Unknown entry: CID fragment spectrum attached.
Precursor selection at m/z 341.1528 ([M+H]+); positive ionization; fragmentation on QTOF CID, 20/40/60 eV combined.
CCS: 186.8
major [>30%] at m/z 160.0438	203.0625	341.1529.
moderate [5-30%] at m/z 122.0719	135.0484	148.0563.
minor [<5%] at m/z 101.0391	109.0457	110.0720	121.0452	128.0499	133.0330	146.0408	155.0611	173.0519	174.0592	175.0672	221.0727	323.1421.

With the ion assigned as [M+H]+, the free molecule has mass 341.1528 - 1.0073 = 340.1455.
Elemental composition C17H17FN6O (+2.2 ppm, RDBE 12), picked from 59 formulas within 10 ppm.
The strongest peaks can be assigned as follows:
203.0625 C11H8FN2O+, loss of C6H10N4
175.0672 C10H8FN2+, loss of C7H10N4O
160.0438 C9H5FN2+, loss of C8H13N4O
146.0408 C9H5FN+, loss of C8H13N5O
Which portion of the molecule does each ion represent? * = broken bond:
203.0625 *C(=O)c1ccn(-c2ccc(F)cc2C)n1
175.0672 *c1ccn(-c2ccc(F)cc2C)n1
160.0438 *c1ccn(-c2ccc(F)cc2*)n1
In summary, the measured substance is Cc1cc(F)ccc1-n1ccc(C(=O)NCc2nncn2C2CC2)n1, of composition C17H17FN6O.
